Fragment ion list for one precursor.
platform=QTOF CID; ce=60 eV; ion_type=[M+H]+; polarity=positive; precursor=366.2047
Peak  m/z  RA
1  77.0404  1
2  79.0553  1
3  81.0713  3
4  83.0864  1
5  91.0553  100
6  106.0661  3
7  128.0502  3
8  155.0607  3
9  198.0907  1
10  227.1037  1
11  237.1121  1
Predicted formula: C19H23N7O
Q: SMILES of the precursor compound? CNC(=O)C1CCC(Nc2ncnc3c2nnn3Cc2ccccc2)CC1
